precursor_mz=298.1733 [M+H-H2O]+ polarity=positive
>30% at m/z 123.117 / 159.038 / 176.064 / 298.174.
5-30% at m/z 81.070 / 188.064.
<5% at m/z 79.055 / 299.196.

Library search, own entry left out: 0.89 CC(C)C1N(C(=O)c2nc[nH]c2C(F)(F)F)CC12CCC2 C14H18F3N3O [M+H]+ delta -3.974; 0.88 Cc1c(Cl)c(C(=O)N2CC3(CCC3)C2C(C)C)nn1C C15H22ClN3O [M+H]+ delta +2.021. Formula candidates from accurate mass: C15H23F2N3O2 (+2.4 ppm), C14H28ClF2NO2 (-3.4 ppm), C17H30ClNS (-6.9 ppm), C14H25N3O5 (-9.0 ppm), C21H21N3 (+9.6 ppm); 22 CHNOPSFCl formulas within 10 ppm. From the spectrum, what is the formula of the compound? C15H23F2N3O2. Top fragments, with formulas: 176.064 C6H8F2N3O+, 159.038 C6H5F2N2O+, 123.117 C9H15+. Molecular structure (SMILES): Cn1nc(C(=O)NCC2(O)CCC(C)(C)CC2)cc1C(F)F. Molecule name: 5-(difluoromethyl)-N-[(1-hydroxy-4,4-dimethylcyclohexyl)methyl]-1-methyl-1H-pyrazole-3-carboxamide. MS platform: Bruker timsTOF Pro 2. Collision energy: 20 eV. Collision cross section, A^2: 176.9.
